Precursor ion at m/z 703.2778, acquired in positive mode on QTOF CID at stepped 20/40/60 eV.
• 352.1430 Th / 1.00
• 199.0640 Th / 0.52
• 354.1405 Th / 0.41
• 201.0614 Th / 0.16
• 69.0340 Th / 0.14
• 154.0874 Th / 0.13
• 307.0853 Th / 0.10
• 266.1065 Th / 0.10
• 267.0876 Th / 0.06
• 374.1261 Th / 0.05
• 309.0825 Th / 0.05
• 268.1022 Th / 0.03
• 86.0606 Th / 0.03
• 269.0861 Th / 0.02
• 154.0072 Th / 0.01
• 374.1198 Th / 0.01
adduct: [2M+H]+
neutral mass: 351.1350
formula: C17H22ClN3O3
precursor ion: C34H45Cl2N6O6+
fragments: 352.1430 C17H23ClN3O3+; 199.0640 C9H12ClN2O+; 69.0340 C4H5O+
smiles: CN(C)C(=O)c1cc(NC(=O)CCCNC(=O)C2CC2)ccc1Cl
